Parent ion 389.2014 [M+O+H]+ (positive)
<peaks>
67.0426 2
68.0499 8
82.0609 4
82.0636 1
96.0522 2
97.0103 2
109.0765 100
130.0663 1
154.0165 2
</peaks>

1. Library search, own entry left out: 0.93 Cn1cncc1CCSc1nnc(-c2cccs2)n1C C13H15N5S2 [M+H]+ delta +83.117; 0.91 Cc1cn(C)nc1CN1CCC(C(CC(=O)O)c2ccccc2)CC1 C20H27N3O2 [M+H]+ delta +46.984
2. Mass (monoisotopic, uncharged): 372.1984
3. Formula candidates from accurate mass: C12H30ClFN8S (+1.4 ppm), C20H28N4OS (+2.2 ppm), C14H28ClF3N6 (-6.4 ppm), C13H29FN4O7 (-7.6 ppm), C14H33FN4O2S2 (-9.9 ppm); 59 CHNOPSFCl formulas within 10 ppm
4. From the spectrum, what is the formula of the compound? C20H28N4OS
5. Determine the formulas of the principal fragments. 109.0765 C6H9N2+, 68.0499 C4H6N+
6. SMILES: CC(=O)N(Cc1ccsc1)C1CC12CCN(Cc1cn(C)nc1C)CC2
7. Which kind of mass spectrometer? Bruker timsTOF Pro 2
8. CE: 60 eV
9. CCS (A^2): 194.6
